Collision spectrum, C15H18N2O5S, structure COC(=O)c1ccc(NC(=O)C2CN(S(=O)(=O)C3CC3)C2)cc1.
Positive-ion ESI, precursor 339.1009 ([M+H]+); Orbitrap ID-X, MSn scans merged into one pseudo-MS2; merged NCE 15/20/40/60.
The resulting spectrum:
- mz: 55.0177 | int: 0.632 | ann: C3H3O+
- mz: 75.0228 | int: 0.150 | ann: C6H3+
- mz: 120.0442 | int: 0.282 | ann: C7H6NO+
- mz: 122.0596 | int: 0.138 | ann: C7H8NO+
- mz: 130.0650 | int: 0.147 | ann: C9H8N+
- mz: 132.0443 | int: 0.133 | ann: C8H6NO+
- mz: 145.0521 | int: 0.415 | ann: C9H7NO+
- mz: 146.0599 | int: 0.107 | ann: C9H8NO+
- mz: 152.0705 | int: 0.229 | ann: C8H10NO2+
- mz: 164.0706 | int: 0.884 | ann: C9H10NO2+
- mz: 174.0550 | int: 0.778 | ann: C10H8NO2+
- mz: 186.0550 | int: 0.368 | ann: C11H8NO2+
- mz: 206.0813 | int: 0.263 | ann: C11H12NO3+
- mz: 307.0748 | int: 1.000 | ann: C14H15N2O4S+
- mz: 325.0852 | int: 0.547 | ann: C14H17N2O5S+
- mz: 339.1006 | int: 0.228 | ann: C15H19N2O5S+
